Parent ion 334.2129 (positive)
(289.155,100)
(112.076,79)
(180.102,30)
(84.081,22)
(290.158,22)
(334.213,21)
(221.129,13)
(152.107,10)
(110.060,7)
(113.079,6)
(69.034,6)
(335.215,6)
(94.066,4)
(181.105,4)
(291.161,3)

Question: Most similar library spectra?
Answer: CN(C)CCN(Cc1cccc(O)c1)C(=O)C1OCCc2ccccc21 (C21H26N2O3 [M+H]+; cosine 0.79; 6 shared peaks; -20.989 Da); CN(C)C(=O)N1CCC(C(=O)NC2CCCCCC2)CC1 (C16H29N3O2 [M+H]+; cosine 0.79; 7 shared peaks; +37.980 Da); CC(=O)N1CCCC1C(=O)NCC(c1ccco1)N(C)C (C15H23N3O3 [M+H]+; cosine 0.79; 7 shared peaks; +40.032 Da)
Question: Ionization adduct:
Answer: [M+H]+
Question: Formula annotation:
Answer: C18H27N3O3
Question: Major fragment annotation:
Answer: 289.155 C16H21N2O3+; 180.102 C10H14NO2+; 112.076 C6H10NO+
Question: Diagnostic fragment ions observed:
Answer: 84.081 = tetrahydropyridinium (piperidine type)
Question: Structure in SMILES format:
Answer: CN(C)C(CNC(=O)C1CCN(C(=O)C2CC2)CC1)c1ccco1
Question: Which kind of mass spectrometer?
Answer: Bruker timsTOF Pro 2
Question: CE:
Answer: stepped 20/40/60 eV
Question: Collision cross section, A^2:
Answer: 171.9
